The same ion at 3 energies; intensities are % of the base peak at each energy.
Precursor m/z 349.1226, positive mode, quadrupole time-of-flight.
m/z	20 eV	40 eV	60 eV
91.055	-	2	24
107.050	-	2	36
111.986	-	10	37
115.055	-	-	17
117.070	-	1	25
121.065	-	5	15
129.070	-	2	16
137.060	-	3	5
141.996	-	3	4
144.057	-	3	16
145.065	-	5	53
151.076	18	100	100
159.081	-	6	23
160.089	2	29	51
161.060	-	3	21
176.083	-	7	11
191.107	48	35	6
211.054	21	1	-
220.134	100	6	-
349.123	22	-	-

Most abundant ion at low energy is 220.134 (C13H18NO2+); at high energy it is 151.076 (C9H11O2+).
Q: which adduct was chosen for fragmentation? [M+H]+
Can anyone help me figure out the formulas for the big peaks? 220.134 C13H18NO2+; 191.107 C12H15O2+; 176.083 C11H12O2+; 161.060 C10H9O2+; 160.089 C11H12O+; 159.081 C11H11O+; 151.076 C9H11O2+; 145.065 C10H9O+
Chemical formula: C17H20N2O4S
Elucidated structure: C1CCC(c2ccc(OC)c(OC)c2)N1Cc1nc(C(=O)O)cs1
